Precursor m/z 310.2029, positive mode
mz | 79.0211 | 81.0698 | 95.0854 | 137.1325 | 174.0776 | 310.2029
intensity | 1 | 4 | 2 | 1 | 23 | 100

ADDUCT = [M+H]+
FORMULA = C18H23N5
FRAGMENTS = 174.0776 C8H8N5+, 81.0698 C6H9+
GROUPS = pyrimidine
NAME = N-(decahydronaphthalen-2-yl)-4-(pyrazin-2-yl)pyrimidin-2-amine
SMILES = c1cnc(-c2ccnc(NC3CCC4CCCCC4C3)n2)cn1
INSTRUMENT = Orbitrap ID-X
COLLISION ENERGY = NCE 20
